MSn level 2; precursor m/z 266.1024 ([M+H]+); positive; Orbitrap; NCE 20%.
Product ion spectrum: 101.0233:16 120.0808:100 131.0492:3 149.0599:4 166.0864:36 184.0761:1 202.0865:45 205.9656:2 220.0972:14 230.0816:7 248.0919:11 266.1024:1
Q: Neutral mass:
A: 265.0950
Q: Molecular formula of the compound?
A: C13H15NO5
Q: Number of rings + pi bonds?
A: 7
Q: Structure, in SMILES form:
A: O=C(O)CCC(=O)NC(Cc1ccccc1)C(=O)O
